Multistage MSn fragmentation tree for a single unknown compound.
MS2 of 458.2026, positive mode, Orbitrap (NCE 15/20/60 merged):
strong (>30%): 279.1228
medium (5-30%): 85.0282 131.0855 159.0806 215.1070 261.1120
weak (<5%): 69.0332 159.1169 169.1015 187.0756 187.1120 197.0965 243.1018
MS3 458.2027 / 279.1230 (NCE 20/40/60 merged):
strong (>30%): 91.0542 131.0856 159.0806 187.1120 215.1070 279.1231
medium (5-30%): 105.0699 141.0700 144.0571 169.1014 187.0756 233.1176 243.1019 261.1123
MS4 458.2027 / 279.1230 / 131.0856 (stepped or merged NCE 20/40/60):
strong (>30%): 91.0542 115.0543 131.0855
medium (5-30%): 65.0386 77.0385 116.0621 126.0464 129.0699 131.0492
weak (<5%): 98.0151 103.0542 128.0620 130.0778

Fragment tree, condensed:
C21H32NO10+, minus C6H13NO5 gives C15H19O5+, minus C5H8O5 gives C10H11+
Adduct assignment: [M+NH4]+
Formula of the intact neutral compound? C21H28O10
So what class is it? Organooxygen compounds / Carbohydrates and carbohydrate conjugates
Putative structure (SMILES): CC1=C2C(=O)C=C(COC3OC(CO)C(O)C(O)C3O)C2C2OC(=O)C(C)C2C(O)C1
Record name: Cichorioside B
Anyone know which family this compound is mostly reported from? Asteraceae
